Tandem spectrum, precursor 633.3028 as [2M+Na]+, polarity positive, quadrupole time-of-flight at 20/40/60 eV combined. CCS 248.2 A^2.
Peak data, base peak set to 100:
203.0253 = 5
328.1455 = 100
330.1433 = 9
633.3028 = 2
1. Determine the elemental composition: C16H23N3OS
2. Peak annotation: 328.1455 C16H23N3NaOS+, 203.0253 C8H8N2NaOS+
3. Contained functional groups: urea; piperidine; thiazole
4. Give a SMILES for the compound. c1(CNC(=O)N2CCCC3CCCC32)csc(C2CC2)n1
